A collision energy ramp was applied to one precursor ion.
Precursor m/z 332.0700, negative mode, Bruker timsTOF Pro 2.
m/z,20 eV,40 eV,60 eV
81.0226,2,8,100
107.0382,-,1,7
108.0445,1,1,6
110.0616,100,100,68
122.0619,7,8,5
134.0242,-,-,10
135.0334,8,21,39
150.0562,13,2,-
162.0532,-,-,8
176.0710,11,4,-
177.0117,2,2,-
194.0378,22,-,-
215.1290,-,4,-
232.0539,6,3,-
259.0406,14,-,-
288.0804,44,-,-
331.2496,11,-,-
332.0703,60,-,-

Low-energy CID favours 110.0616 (C6H8NO-), whereas high-energy CID favours 81.0226 (C4H3NO-).
Adduct: [M-H]-
Fragments: 288.0804 C16H15ClNO2-; 194.0378 C10H9ClNO-; 176.0710 C10H10NO2-; 150.0562 C8H8NO2-; 135.0334 C7H5NO2-; 110.0616 C6H8NO-; 81.0226 C4H3NO-
Formula: C17H16ClNO4
Smiles: C(=O)(NCc1cc(C(=O)O)c(C)o1)C1CC1c1cccc(Cl)c1
